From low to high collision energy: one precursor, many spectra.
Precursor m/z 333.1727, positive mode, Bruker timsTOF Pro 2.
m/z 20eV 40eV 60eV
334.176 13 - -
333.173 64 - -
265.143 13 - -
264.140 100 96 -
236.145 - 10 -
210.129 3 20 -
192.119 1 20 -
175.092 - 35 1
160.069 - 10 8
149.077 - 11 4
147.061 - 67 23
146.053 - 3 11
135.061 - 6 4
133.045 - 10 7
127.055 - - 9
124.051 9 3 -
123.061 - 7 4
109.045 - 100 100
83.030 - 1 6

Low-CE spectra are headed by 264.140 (C15H19FNO2+); high-CE spectra are headed by 109.045 (C7H6F+).
{"adduct": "[M+H]+", "fragments": "264.140 C15H19FNO2+, 236.145 C14H19FNO+, 210.129 C12H17FNO+, 192.119 C12H15FN+, 175.092 C12H12F+, 149.077 C10H10F+, 147.061 C10H8F+, 146.053 C10H7F+", "formula": "C17H21FN4O2", "smiles": "O=C(CCn1cncn1)N1CCC(CO)(Cc2ccc(F)cc2)C1"}
